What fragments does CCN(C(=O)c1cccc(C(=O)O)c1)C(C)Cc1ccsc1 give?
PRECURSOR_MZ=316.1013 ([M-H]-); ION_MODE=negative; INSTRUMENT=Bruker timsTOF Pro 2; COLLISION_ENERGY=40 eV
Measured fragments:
m/z (Th)	rel_int
77.040	113
122.991	155
123.027	144
148.077	228
167.051	91
172.035	42
173.043	202
183.027	50
186.014	93
194.065	196
199.023	1000
201.038	606
Collision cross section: 177.6
